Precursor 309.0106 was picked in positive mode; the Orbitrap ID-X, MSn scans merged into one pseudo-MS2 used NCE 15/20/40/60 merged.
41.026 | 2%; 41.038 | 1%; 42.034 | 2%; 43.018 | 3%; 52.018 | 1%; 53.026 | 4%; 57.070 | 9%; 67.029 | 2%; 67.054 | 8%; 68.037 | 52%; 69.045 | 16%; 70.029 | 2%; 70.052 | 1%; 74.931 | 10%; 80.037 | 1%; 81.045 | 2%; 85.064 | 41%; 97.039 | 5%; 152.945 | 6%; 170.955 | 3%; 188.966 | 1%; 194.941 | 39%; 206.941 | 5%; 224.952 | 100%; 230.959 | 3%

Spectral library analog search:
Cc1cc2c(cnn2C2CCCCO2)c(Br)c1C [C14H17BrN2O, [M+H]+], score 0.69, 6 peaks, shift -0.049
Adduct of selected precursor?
[M+H]+
Neutral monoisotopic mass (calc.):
308.0022
Which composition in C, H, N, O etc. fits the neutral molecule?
C9H13IN2O2
Major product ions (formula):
224.952 C4H6IN2O+, 194.941 C3H4IN2+, 85.064 C5H9O+, 69.045 C3H5N2+, 68.037 C3H4N2+
Calc. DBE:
4
Output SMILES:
OCc1cn(C2CCCCO2)nc1I
